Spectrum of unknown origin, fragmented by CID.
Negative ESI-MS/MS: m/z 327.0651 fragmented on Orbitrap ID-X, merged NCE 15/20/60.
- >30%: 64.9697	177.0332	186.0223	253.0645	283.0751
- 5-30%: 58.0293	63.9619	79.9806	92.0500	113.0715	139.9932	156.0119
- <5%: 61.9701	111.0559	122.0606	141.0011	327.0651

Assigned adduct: [M-H]-. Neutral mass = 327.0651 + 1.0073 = 328.0724 Da.
Candidates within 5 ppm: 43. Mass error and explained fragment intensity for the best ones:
C11H18F2N2O3S2 -1.0 ppm, 77%
C8H17ClN6O4S +1.0 ppm, 88%
C13H16N2O6S -1.6 ppm, 100%
C11H10F2N6O4 -2.4 ppm, 76%
C13H16N2O6S is favoured by the fragmentation data (-1.6 ppm; RDBE 7).
Subformula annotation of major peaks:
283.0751 C12H15N2O4S-, loss of carbon dioxide (CO2)
253.0645 C11H13N2O3S-, loss of C2H2O3
186.0223 C7H8NO3S-, loss of C6H7NO3
177.0332 C5H9N2O3S-, loss of C8H6O3
139.9932 C6H4O2S-, loss of C7H11N2O4
64.9697 HO2S-, loss of C13H14N2O4
63.9619 O2S-, loss of C13H15N2O4
Interpreted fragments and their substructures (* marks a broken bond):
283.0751 *c1cc(S(=O)(=O)NC2CC(=O)N(C)C2)ccc1OC
253.0645 *c1ccc(S(=O)(=O)NC2CC(=O)N(C)C2)cc1*
186.0223 *NS(=O)(=O)c1ccc(OC)c(*)c1
177.0332 *S(=O)(=O)NC1CC(=O)N(C)C1
Match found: C13H16N2O6S / c1c(S(=O)(=O)NC2CC(=O)N(C)C2)ccc(OC)c1C(=O)O
